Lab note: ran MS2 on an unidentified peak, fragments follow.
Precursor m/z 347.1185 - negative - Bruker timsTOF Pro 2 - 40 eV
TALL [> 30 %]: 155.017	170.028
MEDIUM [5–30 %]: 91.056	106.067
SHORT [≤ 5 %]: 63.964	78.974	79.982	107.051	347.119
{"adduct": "[M-H]-", "neutral_mass": "348.1256", "fragments": "170.028 C7H8NO2S-, 155.017 C7H7O2S-, 91.056 C7H7-", "formula": "C16H20N4O3S", "smiles": "Cc1ccccc1S(=O)(=O)NC1CCC(=O)NC1c1ccnn1C"}
